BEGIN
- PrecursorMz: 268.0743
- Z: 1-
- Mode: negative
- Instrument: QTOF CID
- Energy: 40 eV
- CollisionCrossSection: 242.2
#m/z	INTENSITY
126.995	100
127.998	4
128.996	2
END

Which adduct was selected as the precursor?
[M-H]-
Mass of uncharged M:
269.0819
Formulas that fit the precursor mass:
C12H16NO4P (-0.4 ppm), C13H16ClNO3 (-1.1 ppm), C7H17ClN5O2P (+2.7 ppm), C9H9F2N7O (-7.8 ppm), C8H12N7O2P (+9.5 ppm); 25 CHNOPSFCl formulas within 10 ppm
Best-fit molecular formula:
C13H16ClNO3
What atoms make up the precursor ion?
C13H15ClNO3-
Hydrogen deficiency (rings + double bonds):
6
What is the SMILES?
O=C(O)C1CCCN1CCOc1ccc(Cl)cc1
Molecule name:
1-[2-(4-chlorophenoxy)ethyl]pyrrolidine-2-carboxylic acid
